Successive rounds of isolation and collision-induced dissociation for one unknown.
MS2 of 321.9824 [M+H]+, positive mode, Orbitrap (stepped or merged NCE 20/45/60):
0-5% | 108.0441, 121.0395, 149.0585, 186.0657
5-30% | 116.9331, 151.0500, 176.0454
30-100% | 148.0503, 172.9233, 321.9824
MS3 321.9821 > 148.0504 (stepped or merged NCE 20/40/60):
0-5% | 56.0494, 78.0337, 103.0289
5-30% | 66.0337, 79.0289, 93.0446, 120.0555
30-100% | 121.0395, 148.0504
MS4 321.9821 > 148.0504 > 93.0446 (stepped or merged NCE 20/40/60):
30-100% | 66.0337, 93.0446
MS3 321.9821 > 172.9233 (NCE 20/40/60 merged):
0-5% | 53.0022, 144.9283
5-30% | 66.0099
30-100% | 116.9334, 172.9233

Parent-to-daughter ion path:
C12H9BrN3O3+ -(C5H3BrO2)-> C7H6N3O+ -(C2HNO)-> C5H5N2+
C12H9BrN3O3+ -(C7H7N3O)-> C5H2BrO2+
Question: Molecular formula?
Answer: C12H8BrN3O3
Question: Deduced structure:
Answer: O=C(Nc1ccc2[nH]c(=O)[nH]c2c1)c1ccc(Br)o1
Question: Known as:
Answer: 5-bromo-N-(2-oxo-1,3-dihydrobenzimidazol-5-yl)furan-2-carboxamide
